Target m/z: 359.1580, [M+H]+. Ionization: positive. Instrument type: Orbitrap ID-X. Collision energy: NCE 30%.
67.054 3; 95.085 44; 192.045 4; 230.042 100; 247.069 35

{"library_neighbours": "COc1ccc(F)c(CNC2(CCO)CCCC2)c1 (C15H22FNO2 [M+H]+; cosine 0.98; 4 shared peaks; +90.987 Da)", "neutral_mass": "358.1504", "formula": "C17H21F3N2O3", "fragments": "247.069 C10H10F3N2O2+; 230.042 C10H7F3NO2+; 95.085 C7H11+", "groups": "amide, alcohol, benzene ring, trifluoromethyl", "smiles": "CC(=O)Nc1cc(C(=O)NC2CCC(CO)CC2)cc(C(F)(F)F)c1"}
